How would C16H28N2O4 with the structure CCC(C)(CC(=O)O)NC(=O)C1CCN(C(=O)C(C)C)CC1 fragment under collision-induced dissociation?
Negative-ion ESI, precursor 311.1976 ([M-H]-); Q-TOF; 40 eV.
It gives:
197.130:100.0% | 86.062:57.6% | 154.124:48.2% | 127.088:46.0% | 130.087:30.3% | 179.118:10.9% | 110.062:8.0% | 80.050:3.2%
